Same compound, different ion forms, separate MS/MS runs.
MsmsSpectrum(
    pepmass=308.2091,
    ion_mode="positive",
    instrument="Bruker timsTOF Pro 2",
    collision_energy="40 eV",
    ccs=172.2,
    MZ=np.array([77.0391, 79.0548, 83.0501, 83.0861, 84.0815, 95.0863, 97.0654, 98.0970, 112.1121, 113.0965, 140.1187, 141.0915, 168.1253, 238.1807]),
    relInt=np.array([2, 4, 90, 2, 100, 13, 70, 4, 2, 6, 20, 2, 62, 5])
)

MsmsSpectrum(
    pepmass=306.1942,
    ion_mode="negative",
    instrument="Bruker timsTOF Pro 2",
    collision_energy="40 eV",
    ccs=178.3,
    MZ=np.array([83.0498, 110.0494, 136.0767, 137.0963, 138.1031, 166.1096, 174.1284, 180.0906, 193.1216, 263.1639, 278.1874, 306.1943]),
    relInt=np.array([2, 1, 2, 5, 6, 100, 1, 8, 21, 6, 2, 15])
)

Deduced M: 307.2018 from 308.2091 as [M+H]+, 307.2015 from 306.1942 as [M-H]-.
Q: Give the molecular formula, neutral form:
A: C15H25N5O2
Q: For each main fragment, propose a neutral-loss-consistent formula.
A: from the [M-H]- precursor, 193.1216 C12H17O2-, 180.0906 C7H10N5O-, 166.1096 C7H12N5-, 138.1031 C7H12N3-, 137.0963 C9H13O-
Q: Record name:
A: 2-(oxan-4-yl)-1-{2-[(2H-1,2,3,4-tetrazol-5-yl)methyl]piperidin-1-yl}propan-1-one
Q: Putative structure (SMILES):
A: CC(C(=O)N1CCCCC1Cc1nn[nH]n1)C1CCOCC1
